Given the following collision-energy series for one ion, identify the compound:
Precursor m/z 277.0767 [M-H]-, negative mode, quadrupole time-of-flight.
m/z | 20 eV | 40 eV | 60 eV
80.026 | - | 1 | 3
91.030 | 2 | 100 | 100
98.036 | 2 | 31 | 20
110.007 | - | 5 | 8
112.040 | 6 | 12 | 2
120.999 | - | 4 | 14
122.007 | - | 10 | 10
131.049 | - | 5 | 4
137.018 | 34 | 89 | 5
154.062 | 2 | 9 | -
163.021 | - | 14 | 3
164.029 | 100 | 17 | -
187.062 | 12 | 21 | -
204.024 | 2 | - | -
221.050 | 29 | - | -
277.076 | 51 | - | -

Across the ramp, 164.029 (C7H6N3S-) is the base peak at the low end and 91.030 (C5H3N2-) at the high end.
Which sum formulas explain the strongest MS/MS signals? 221.050 C9H9N4OS-, 164.029 C7H6N3S-, 112.040 C5H6NO2-, 91.030 C5H3N2-
Assigned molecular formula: C12H14N4O2S
Proposed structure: s1cc(-c2ccc[nH]2)nc1NC(=O)CNC(=O)CC
What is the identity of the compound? N-({[4-(1H-pyrrol-2-yl)-1,3-thiazol-2-yl]carbamoyl}methyl)propanamide
